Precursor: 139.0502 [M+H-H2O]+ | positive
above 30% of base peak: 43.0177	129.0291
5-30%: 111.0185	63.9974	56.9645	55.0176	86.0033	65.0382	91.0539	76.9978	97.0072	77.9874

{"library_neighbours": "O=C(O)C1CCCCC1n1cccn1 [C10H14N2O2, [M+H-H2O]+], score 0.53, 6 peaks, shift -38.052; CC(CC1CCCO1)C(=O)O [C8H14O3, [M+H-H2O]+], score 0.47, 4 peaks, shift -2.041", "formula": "C6H8N2O3", "precursor_ion": "C6H7N2O2+", "smiles": "CCn1[nH]c(C(=O)O)cc1=O", "instrument": "Orbitrap ID-X", "collision_energy": "NCE 60%"}
